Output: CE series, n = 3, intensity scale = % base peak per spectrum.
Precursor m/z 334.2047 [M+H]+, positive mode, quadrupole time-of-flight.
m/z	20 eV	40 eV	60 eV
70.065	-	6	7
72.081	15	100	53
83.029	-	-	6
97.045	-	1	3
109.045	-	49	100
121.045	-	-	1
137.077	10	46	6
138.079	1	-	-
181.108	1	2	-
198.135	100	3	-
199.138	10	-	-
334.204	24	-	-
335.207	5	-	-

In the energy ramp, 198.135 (C8H16N5O+) starts as the base peak and 109.045 (C7H6F+) ends as it.
{"fragments": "198.135 C8H16N5O+; 137.077 C9H10F+; 109.045 C7H6F+; 72.081 C4H10N+", "formula": "C17H24FN5O", "name": "3-{1-[2-(dimethylamino)ethyl]-1H-pyrazol-3-yl}-1-[2-(3-fluorophenyl)propan-2-yl]urea", "smiles": "CN(C)CCn1ccc(NC(=O)NC(C)(C)c2cccc(F)c2)n1"}
